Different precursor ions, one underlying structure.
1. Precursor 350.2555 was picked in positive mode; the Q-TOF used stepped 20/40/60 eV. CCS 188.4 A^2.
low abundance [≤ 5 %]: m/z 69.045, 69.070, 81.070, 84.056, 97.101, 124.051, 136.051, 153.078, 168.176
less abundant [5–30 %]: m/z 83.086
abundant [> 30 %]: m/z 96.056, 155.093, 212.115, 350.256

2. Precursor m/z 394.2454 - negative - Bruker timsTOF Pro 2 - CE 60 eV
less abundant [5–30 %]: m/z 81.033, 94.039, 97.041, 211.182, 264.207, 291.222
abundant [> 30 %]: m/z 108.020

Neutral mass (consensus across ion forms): 349.2482 from 350.2555 as [M+H]+; 349.2472 from 394.2454 as [M+HCOO]-
formula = C18H31N5O2
fragments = from the [M+H]+ precursor, 212.115 C8H14N5O2+; 155.093 C6H11N4O+; 96.056 C4H6N3+; 83.086 C6H11+
smiles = CNC(=O)Cn1cc(NC(=O)CNC2CCCCC2C(C)(C)C)cn1
